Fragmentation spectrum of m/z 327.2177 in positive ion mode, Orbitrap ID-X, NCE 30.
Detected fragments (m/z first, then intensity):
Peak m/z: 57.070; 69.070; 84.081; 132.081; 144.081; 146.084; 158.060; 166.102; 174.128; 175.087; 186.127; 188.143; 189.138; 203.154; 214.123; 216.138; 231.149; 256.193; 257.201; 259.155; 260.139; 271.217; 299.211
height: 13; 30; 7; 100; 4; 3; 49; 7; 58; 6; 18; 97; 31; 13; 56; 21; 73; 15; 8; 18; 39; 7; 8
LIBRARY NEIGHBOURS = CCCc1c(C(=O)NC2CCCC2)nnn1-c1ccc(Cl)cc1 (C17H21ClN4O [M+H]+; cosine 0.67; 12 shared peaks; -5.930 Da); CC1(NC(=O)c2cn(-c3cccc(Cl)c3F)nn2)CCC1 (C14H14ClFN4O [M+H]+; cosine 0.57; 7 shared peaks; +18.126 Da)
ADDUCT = [M+H]+
FORMULA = C19H26N4O
FRAGMENTS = 259.155 C14H19N4O+; 84.081 C5H10N+; 69.070 C5H9+; 57.070 C4H9+
SMILES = CCCCc1ccc(-n2nnc(C(=O)NC3CCCC3)c2C)cc1
